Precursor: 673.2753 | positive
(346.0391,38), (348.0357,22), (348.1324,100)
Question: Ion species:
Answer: [2M+Na]+
Question: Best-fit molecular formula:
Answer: C18H19N3O3
Question: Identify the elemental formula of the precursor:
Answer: C36H38N6NaO6+
Question: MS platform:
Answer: Bruker timsTOF Pro 2
Question: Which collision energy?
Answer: 40 eV
Question: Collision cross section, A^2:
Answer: 265.0
